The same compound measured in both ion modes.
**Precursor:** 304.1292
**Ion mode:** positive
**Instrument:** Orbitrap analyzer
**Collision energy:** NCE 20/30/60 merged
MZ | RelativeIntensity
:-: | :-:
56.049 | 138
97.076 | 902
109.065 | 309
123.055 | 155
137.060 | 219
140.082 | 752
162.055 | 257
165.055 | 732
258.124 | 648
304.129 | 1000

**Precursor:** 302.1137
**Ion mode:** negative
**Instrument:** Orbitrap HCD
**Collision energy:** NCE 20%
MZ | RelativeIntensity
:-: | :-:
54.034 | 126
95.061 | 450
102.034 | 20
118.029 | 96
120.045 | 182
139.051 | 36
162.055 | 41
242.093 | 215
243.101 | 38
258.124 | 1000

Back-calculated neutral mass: 303.1219 from 304.1292 as [M+H]+; 303.1210 from 302.1137 as [M-H]-.
- From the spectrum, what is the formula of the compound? C15H17N3O4
- Write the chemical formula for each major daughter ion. from the [M+H]+ precursor, 258.124 C14H16N3O2+; 165.055 C9H9O3+; 140.082 C6H10N3O+; 109.065 C7H9O+; 97.076 C5H9N2+
- Structure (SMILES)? COc1ccc(C(NC(=O)c2cc(C)nn2C)C(=O)O)cc1
